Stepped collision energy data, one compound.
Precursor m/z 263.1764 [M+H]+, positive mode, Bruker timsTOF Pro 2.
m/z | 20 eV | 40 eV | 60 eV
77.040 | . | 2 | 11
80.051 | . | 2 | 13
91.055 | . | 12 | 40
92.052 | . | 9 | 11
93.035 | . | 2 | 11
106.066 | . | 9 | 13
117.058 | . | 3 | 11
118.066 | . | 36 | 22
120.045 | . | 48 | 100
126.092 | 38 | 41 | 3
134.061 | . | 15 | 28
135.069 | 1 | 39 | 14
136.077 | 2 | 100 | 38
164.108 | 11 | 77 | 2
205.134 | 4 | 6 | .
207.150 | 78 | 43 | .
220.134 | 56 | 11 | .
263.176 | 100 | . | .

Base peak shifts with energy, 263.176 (C15H23N2O2+) first, then 120.045 (C7H6NO+) at the top of the ramp.
{"fragments": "220.134 C13H18NO2+; 207.150 C12H19N2O+; 164.108 C10H14NO+; 136.077 C8H10NO+; 135.069 C8H9NO+; 134.061 C8H8NO+; 126.092 C7H12NO+; 120.045 C7H6NO+", "formula": "C15H22N2O2", "smiles": "CCOc1ccccc1N1CCN(C(=O)CC)CC1", "name": "1-[4-(2-ethoxyphenyl)piperazin-1-yl]propan-1-one"}
